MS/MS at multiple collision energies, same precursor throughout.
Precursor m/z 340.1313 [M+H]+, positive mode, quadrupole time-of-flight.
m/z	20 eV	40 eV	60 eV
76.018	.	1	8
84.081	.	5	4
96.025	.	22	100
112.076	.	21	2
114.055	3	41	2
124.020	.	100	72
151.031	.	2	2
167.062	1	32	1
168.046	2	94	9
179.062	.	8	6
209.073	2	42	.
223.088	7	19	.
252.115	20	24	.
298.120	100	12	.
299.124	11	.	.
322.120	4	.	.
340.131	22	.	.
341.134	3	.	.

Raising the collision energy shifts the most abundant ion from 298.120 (C13H17FN3O4+) to 96.025 (C5H3FN+).
1. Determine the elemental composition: C15H18FN3O5
2. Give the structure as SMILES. CC(=O)N(CC(=O)O)CC1CN(C(=O)c2cncc(F)c2)CCO1
3. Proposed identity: 2-(N-{[4-(5-fluoropyridine-3-carbonyl)morpholin-2-yl]methyl}acetamido)acetic acid
